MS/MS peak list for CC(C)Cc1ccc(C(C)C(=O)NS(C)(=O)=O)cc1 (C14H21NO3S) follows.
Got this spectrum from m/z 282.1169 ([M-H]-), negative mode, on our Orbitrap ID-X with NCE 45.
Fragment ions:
M/Z | abundance
----- | -----
41.998 | 100
63.962 | 10
72.009 | 8
76.970 | 13
78.985 | 9
93.996 | 35
282.116 | 17
